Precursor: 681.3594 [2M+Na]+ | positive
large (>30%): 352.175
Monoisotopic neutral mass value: 329.1852
Candidate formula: C17H23N5O2
Can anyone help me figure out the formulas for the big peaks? 352.175 C17H23N5NaO2+
MS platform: Bruker timsTOF Pro 2
Energy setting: 60 eV
Collision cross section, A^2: 263.1
